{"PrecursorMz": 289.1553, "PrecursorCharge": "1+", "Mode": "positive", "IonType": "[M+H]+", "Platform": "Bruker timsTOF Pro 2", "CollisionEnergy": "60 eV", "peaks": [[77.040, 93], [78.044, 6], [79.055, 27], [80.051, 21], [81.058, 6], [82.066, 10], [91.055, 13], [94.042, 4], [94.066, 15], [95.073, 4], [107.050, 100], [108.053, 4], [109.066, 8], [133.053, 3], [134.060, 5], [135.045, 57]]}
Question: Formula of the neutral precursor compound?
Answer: C16H20N2O3
Question: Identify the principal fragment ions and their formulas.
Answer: 135.045 C8H7O2+; 107.050 C7H7O+; 77.040 C6H5+
Question: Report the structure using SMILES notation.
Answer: CCc1noc(CC)c1CNC(=O)c1ccc(O)cc1C
